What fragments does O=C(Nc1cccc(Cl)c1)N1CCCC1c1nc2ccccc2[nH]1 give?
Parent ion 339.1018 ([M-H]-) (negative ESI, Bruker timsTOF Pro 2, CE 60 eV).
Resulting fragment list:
(117.0461, 1.00) C7H5N2-,(130.0539, 0.04) C8H6N2-,(131.0614, 0.18) C8H7N2-,
(142.0414, 0.52) C8H4N3-,(157.0768, 0.03) C10H9N2-,(158.0728, 0.53) C9H8N3-,
(184.0881, 0.07) C11H10N3-,(186.1039, 0.40) C11H12N3-
